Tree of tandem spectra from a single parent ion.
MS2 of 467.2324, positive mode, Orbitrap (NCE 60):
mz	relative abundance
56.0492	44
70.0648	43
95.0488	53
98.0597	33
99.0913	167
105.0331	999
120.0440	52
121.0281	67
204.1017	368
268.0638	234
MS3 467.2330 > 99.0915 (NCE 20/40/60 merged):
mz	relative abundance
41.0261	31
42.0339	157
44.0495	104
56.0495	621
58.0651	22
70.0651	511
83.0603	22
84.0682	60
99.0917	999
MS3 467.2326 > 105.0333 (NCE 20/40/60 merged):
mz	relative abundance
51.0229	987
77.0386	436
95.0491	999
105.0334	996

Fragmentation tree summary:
C22H35N4O5S+ -(C17H24N2O5S)-> C5H11N2+
C22H35N4O5S+ -(C15H30N4O4S)-> C7H5O+
Precursor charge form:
[M+H]+
Which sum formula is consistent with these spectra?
C22H34N4O5S
Which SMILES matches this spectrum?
CCC(C)NC(=O)CN1CCN(C(=O)c2ccc(S(=O)(=O)NCC3CCCO3)cc2)CC1
